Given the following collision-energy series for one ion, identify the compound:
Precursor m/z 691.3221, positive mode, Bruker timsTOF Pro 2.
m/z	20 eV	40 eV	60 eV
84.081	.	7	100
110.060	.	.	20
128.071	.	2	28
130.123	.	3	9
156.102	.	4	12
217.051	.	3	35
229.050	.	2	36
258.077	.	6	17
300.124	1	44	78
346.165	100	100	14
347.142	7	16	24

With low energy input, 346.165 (C19H24NO5+) is the prominent product ion; with high energy input, 84.081 (C5H10N+) is.
1. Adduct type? [2M+H]+
2. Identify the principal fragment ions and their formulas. 346.165 C19H24NO5+, 300.124 C17H18NO4+, 258.077 C14H12NO4+, 229.050 C13H9O4+, 217.051 C12H9O4+, 156.102 C8H14NO2+, 128.071 C6H10NO2+, 110.060 C6H8NO+
3. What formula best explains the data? C19H23NO5
4. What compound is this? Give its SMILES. CCOC1CCCN(C(=O)Cc2cc(=O)oc3cc(OC)ccc23)C1
5. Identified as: 4-[2-(3-ethoxypiperidin-1-yl)-2-oxoethyl]-7-methoxy-2H-chromen-2-one
